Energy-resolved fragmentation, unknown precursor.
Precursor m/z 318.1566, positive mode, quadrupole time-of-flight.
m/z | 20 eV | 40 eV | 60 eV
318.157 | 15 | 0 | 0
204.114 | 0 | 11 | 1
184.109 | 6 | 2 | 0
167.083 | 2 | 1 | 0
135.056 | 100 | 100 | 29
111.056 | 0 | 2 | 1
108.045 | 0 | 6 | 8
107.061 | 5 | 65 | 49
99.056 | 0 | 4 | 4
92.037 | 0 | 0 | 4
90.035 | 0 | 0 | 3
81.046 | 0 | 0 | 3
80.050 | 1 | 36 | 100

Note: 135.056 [C7H7N2O+] is the top peak at low CE, replaced by 80.050 [C5H6N+] once the energy is high.
Q: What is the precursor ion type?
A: [M+H]+
Q: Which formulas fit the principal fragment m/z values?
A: 204.114 C11H14N3O+, 135.056 C7H7N2O+, 107.061 C6H7N2+, 80.050 C5H6N+
Q: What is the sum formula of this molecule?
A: C15H19N5O3
Q: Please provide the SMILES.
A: Cn1cc(OC2COCC2NC(=O)c2c[nH]nc2C2CC2)cn1
Q: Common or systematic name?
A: 3-cyclopropyl-N-[(3S,4S)-4-[(1-methyl-1H-pyrazol-4-yl)oxy]oxolan-3-yl]-1H-pyrazole-4-carboxamide
